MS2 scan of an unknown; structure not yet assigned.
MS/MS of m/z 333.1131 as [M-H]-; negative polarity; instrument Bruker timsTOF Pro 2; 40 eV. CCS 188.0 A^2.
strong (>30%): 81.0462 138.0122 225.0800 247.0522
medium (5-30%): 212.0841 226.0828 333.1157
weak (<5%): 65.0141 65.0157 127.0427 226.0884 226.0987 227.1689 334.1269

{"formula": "C16H19ClN4O2", "smiles": "Cn1cc(C(=O)Nc2ccc(CN3CCOCC3)c(Cl)c2)cn1", "name": "N-{3-chloro-4-[(morpholin-4-yl)methyl]phenyl}-1-methyl-1H-pyrazole-4-carboxamide"}
